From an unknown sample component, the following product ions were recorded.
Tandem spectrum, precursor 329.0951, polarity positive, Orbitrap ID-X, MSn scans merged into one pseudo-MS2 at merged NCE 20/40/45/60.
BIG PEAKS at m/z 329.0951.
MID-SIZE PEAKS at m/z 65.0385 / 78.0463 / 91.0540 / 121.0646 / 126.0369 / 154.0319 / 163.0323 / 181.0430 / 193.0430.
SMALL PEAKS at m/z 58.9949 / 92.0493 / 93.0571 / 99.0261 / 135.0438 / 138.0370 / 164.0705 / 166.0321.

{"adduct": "[M+H]+", "formula": "C17H16N2O3S", "smiles": "c1(C(=O)Cn2cnc3sc(C)c(C)c3c2=O)cccc(OC)c1"}
